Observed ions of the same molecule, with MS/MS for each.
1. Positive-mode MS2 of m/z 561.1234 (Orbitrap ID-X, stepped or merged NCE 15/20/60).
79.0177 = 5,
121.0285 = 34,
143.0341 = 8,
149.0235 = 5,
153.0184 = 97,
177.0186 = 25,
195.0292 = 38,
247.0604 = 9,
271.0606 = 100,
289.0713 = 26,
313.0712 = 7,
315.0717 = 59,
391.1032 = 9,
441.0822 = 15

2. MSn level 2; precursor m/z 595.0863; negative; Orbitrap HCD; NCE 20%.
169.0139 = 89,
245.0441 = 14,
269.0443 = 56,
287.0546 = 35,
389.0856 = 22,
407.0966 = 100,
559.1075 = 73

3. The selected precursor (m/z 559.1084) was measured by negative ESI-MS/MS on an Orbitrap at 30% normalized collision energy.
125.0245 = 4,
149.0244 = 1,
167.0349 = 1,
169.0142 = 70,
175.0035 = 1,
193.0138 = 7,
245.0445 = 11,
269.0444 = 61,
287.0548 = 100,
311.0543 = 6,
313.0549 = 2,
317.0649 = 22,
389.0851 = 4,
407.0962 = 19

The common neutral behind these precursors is 560.1161 from 561.1234 as [M+H]+, 560.1169 from 595.0863 as [M+Cl]-, 560.1157 from 559.1084 as [M-H]-.
Q: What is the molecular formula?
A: C26H24O14
Q: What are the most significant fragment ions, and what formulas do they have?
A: from the [M-H]- precursor, 407.0962 C19H19O10-; 317.0649 C16H13O7-; 287.0548 C15H11O6-; 269.0444 C15H9O5-; 169.0142 C7H5O5-
Q: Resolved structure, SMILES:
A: c1c(C(=O)OC2C(c3c(O)cc(O)c(C(=O)c4ccc(O)cc4)c3O)OC(CO)C(O)C2O)cc(O)c(O)c1O
